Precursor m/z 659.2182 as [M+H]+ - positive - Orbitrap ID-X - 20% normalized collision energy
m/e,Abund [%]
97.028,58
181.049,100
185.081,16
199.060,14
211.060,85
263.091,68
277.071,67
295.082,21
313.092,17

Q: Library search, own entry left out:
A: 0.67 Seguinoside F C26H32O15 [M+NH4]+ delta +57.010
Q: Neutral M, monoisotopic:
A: 658.2109
Q: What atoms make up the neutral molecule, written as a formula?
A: C29H38O17
Q: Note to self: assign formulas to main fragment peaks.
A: 277.071 C14H13O6+, 263.091 C14H15O5+, 211.060 C10H11O5+, 181.049 C9H9O4+, 97.028 C5H5O2+
Q: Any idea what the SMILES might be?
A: COc1cc(C(=O)OCC2(O)COC(OCC3OC(Oc4c(OC)cc(CO)cc4OC)C(O)C(O)C3O)C2O)cc(OC)c1O
